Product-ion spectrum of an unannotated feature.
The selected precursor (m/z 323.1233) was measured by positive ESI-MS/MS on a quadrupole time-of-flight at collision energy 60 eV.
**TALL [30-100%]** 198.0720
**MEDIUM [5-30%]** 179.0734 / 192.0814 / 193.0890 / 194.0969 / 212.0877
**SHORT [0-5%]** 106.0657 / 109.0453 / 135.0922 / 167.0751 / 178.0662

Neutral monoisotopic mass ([M+H]+): 323.1233 - 1.0073 = 322.1160 Da
Of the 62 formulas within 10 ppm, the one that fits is C16H19FN2O2S (+2.8 ppm, RDBE 8).
Consistent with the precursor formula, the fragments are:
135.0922 C8H11N2+, loss of C8H9FO2S
109.0453 C7H6F+, loss of C9H14N2O2S; fluorobenzyl
106.0657 C7H8N+, loss of C9H12FNO2S
Match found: C16H19FN2O2S / Cc1ccc(S(=O)(=O)Nc2ccccc2CN(C)C)c(F)c1
